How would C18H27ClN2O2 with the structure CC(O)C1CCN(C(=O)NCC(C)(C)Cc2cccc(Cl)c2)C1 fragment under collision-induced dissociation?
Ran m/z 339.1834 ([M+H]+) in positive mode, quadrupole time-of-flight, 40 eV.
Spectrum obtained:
69.0705 <10> [C5H9+] 70.0656 <5> [C4H8N+] 81.0702 <4> [C6H9+] 96.0816 <3> [C6H10N+] 98.0973 <100> [C6H12N+] 116.1080 <38> [C6H14NO+] 125.0163 <9> [C7H6Cl+] 139.0318 <6>
